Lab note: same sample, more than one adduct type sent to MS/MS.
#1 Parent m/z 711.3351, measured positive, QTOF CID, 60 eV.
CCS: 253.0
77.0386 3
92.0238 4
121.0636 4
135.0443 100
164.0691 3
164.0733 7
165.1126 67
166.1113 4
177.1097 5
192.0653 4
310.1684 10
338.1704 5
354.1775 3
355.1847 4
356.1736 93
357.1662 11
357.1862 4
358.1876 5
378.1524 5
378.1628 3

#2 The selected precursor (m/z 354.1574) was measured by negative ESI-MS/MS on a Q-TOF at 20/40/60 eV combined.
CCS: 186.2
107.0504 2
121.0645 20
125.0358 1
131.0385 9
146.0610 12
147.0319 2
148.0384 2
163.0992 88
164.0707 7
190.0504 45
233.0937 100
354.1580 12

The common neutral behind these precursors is 355.1639 from 711.3351 as [2M+H]+; 355.1647 from 354.1574 as [M-H]-.
{"formula": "C18H21N5O3", "fragments": "from the [2M+H]+ precursor, 356.1736 C18H22N5O3+, 310.1684 C17H20N5O+, 192.0653 C10H10NO3+, 135.0443 C8H7O2+, 92.0238 C4H2N3+", "smiles": "COc1cccc(C(=O)NCC(=O)N2CCn3c(nnc3C3CC3)C2)c1"}
